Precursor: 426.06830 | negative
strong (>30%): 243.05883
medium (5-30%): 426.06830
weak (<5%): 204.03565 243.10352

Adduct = [M-H]-
Neutral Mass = 427.0757
Formula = C21H18ClN3O3S
Smiles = COc1ccc(-c2cn3c(CC(=O)Nc4ccc(OC)c(Cl)c4)csc3n2)cc1
Name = N-(3-chloro-4-methoxyphenyl)-2-[6-(4-methoxyphenyl)imidazo[2,1-b][1,3]thiazol-3-yl]acetamide
Instrument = Orbitrap ID-X
Collision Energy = NCE 20%
